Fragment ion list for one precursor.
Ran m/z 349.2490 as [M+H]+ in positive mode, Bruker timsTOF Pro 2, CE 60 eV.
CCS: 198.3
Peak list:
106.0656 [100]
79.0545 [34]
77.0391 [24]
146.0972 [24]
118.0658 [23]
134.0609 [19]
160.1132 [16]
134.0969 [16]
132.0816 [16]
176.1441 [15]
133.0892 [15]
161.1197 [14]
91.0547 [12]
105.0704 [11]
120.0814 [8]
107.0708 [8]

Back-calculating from [M+H]+, 349.2490 - 1.0073 yields a neutral mass of 348.2417 Da.
Formula: C20H32N2O3, +1.2 ppm, RDBE 6 (one of 16 candidates at 10 ppm).
Peak-by-peak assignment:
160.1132 C11H14N+, loss of C9H19NO3
146.0972 C10H12N+, loss of C10H21NO3
134.0969 C9H12N+, loss of C11H21NO3
134.0609 C8H8NO+, loss of C12H25NO2
132.0816 C9H10N+, loss of C11H23NO3
118.0658 C8H8N+, loss of C12H25NO3
106.0656 C7H8N+, loss of C13H25NO3
79.0545 C6H7+, loss of C14H26N2O3
77.0391 C6H5+, loss of C14H28N2O3; phenyl
Likely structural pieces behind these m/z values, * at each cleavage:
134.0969 *c1cccc(NC(*)C)c1C
132.0816 *c1cccc(NC(*)C)c1C
106.0656 *Nc1cccc(*)c1C
Answer: C20H32N2O3, Cc1c(NC(C)C(C)C)cccc1C(=O)NCC(O)C1CCOCC1
